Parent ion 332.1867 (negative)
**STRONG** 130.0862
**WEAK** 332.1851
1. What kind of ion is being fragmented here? [M-H]-
2. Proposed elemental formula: C19H27NO4
3. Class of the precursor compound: Organic acids and derivatives > Carboxylic acids and derivatives
4. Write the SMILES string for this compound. CCC(C)C(NC(=O)Cc1ccc2c(c1)CCC(C)(C)O2)C(=O)O
5. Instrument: Orbitrap ID-X
6. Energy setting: 30% (normalized)
